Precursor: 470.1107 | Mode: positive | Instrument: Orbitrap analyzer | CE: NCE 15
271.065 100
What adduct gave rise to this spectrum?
[M+H]+
Monoisotopic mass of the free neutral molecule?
469.1031
Suggest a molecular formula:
C25H19N5OS2
Fragment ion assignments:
271.065 C13H11N4OS+
Substructures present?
amide; thioether; benzene ring; indole
Compound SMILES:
CCC(Sc1nnc2c(n1)[nH]c1ccccc12)C(=O)N1c2ccccc2Sc2ccccc21
Library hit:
inauhzin
